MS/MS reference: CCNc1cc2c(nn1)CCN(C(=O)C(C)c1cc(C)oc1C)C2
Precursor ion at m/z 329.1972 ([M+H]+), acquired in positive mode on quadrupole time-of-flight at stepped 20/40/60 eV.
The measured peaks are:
123.081: 186 C8H11O+
148.074: 37 C9H10NO+
149.083: 39 C7H9N4+
162.103: 37 C9H12N3+
177.114: 249 C9H13N4+
179.129: 85 C9H15N4+
205.109: 263 C10H13N4O+
329.198: 999 C18H25N4O2+
